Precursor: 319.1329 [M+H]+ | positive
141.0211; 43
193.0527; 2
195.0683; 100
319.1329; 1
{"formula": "C16H19ClN4O", "precursor_ion": "C16H20ClN4O+", "rdbe": "9", "groups": "pyridine, piperidine, pyrimidine, aryl chloride", "smiles": "CCc1cnc(OC2CCN(c3ncccc3Cl)CC2)nc1", "instrument": "Orbitrap ID-X", "collision_energy": "15% (normalized)"}
